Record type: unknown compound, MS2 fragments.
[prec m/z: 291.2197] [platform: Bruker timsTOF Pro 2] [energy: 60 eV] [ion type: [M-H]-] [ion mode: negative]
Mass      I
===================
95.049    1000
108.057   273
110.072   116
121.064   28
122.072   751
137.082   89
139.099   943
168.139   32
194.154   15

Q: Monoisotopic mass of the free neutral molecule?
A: 292.2263
Q: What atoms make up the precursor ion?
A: C16H27N4O-
Q: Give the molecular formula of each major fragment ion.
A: 139.099 C6H11N4-; 122.072 C6H8N3-; 110.072 C5H8N3-; 108.057 C5H6N3-; 95.049 C6H7O-
Q: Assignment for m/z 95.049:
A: C6H7O-
Q: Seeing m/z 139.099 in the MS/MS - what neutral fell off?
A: C10H16O
Q: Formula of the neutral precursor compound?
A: C16H28N4O
Q: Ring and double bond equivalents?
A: 5
Q: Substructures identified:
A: amide
Q: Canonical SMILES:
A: C1CC(C(=O)NCCCc2n[nH]c(C)n2)CCC1C(C)C
